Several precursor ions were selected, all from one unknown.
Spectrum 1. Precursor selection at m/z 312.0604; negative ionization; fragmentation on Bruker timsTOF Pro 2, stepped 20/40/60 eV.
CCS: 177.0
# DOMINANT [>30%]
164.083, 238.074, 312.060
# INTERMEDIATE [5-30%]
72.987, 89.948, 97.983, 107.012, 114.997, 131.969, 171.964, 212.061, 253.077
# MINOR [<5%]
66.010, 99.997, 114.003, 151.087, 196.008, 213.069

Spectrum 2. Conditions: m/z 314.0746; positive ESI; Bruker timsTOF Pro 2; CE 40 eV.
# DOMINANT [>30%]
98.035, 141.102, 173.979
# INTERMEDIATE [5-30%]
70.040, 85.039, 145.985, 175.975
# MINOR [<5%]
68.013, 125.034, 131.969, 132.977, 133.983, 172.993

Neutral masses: 313.0677 from 312.0604 as [M-H]-; 313.0673 from 314.0746 as [M+H]+.
Anyone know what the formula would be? C11H15N5O2S2. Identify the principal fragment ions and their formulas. from the [M-H]- precursor, 171.964 C4H2N3OS2-, 131.969 C2H2N3S2-, 99.997 C2H2N3S-, 97.983 C2N3S-. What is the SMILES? CC(C)(C)c1cc(NC(=O)CSc2nnc(N)s2)on1.
